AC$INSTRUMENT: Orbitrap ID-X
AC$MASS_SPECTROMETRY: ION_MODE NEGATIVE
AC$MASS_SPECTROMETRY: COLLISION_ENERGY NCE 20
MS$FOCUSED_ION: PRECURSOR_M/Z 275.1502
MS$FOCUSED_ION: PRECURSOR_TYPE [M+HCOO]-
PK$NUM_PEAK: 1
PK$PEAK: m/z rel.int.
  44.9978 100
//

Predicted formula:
C12H22O4
What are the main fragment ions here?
44.9978 CHO2-
